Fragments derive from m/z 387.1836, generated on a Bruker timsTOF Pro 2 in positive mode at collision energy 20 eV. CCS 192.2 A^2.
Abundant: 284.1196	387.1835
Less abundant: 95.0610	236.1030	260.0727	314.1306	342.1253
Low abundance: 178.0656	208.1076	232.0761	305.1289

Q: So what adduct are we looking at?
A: [M+H]+
Q: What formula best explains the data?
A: C20H23FN4O3
Q: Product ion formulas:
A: 342.1253 C18H17FN3O3+, 314.1306 C17H17FN3O2+, 284.1196 C16H15FN3O+, 260.0727 C14H11FNO3+, 236.1030 C11H14N3O3+
Q: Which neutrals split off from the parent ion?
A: C2H7N (dimethylamine or ethylamine) to 342.1253
Q: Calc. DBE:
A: 11
Q: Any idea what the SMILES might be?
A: CCN1C(=O)COC(C(=O)N2CCCc3c(F)cccc32)C1c1cnn(C)c1
